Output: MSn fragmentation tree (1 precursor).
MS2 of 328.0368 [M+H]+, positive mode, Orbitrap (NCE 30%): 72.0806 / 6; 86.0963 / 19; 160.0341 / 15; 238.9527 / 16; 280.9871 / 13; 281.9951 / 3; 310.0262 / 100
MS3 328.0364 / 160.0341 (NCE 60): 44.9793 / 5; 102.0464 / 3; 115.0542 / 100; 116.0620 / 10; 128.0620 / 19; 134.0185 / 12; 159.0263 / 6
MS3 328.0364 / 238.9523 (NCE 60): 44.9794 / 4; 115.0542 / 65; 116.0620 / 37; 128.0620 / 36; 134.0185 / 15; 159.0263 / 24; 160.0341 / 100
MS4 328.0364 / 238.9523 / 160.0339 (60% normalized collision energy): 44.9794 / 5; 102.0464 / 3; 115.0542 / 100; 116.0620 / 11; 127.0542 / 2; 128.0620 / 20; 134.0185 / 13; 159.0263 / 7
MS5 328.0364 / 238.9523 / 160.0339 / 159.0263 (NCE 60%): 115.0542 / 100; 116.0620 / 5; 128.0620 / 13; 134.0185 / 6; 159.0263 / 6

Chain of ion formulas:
C14H19BrNOS+, minus C4H11BrNO gives C10H8S+
C14H19BrNOS+, minus C4H11NO gives C10H8BrS+, minus Br gives C10H8S+, minus H gives C10H7S+
Formula	C14H18BrNOS
Smiles	CCN(CC)CC(O)c1cc2cc(Br)ccc2s1
